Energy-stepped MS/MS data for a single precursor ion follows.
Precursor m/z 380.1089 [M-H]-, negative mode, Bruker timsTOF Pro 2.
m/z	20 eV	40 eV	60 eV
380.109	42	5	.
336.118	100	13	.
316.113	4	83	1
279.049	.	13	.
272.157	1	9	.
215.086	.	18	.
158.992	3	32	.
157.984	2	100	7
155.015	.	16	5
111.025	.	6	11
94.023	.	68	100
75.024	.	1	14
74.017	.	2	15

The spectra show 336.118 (C16H19FN3O2S-) as the strongest signal at low energy, with 94.023 (C6H3F-) taking its place at high energy.
fragments	336.118 C16H19FN3O2S-, 316.113 C16H18N3O2S-, 158.992 C6H4FO2S-, 111.025 C6H4FO-, 94.023 C6H3F-, 75.024 C6H3-
formula	C17H20FN3O4S
smiles	CC(C)Cn1ncc(NS(=O)(=O)c2ccc(C(=O)O)c(F)c2)c1C1CC1
